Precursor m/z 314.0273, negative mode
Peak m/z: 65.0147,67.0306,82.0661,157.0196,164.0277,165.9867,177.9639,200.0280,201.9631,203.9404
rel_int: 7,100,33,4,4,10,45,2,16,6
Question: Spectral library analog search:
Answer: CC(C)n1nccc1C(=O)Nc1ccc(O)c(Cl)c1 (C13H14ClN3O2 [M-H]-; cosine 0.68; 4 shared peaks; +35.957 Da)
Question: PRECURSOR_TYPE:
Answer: [M-H]-
Question: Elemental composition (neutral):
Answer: C13H12Cl2FN3O
Question: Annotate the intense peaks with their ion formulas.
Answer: 177.9639 C6H3Cl2FN-, 67.0306 C3H3N2-, 65.0147 C3HN2-
Question: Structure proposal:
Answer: CC(C)n1nccc1C(=O)Nc1cc(Cl)c(F)c(Cl)c1
Question: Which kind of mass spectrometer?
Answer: Bruker timsTOF Pro 2
Question: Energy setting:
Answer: 60 eV
Question: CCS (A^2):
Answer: 169.2
